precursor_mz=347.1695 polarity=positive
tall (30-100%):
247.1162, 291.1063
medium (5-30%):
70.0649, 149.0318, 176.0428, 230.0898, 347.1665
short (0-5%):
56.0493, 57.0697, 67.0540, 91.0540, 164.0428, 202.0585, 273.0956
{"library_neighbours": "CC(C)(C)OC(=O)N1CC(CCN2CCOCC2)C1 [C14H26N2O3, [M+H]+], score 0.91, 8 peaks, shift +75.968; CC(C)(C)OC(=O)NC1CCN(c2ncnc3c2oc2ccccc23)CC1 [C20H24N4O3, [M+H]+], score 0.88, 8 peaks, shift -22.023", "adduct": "[M+H]+", "formula": "C15H21F3N4O2", "fragments": "291.1063 C11H14F3N4O2+; 247.1162 C10H14F3N4+; 230.0898 C10H11F3N3+; 176.0428 C6H5F3N3+; 70.0649 C4H8N+", "smiles": "FC(F)(F)c1cc(N2CCC(NC(=O)OC(C)(C)C)CC2)ncn1", "instrument": "Orbitrap ID-X", "collision_energy": "stepped or merged NCE 20/30/60"}
